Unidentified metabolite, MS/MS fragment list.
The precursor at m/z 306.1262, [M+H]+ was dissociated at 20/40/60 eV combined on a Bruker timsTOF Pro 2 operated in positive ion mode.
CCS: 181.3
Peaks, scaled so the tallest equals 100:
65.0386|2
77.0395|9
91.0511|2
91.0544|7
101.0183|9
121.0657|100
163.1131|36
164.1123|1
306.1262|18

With [M+H]+ as the ion type, we get M = 306.1262 - 1.0073 = 305.1189.
My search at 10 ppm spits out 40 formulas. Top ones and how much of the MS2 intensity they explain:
C12H17F2N3O4 +0.7 ppm, 100%
C15H19N3O2S -2.9 ppm, 100%
C12H20FN3O3S -6.6 ppm, 100%
C8H13F2N9O2 +9.5 ppm, 100%
No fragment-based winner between C15H19N3O2S and C12H17F2N3O4; C15H19N3O2S is assigned (-2.9 ppm, RDBE 8).
Sub-formulas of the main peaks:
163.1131 C11H15O+, loss of C4H5N3OS
121.0657 C8H9O+, loss of C7H11N3OS
101.0183 C3H5N2S+, loss of C12H15NO2
91.0544 C7H7+, loss of C8H13N3O2S; benzyl/tropylium
77.0395 C6H5+, loss of C9H15N3O2S; phenyl
Assign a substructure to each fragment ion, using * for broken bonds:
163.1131 *Cc1ccc(OCCC)cc1C
101.0183 *c1snnc1C
91.0544 *c1ccc(*)c(C)c1
The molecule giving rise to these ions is CCCOc1ccc(CNC(=O)c2snnc2C)c(C)c1 (C15H19N3O2S).
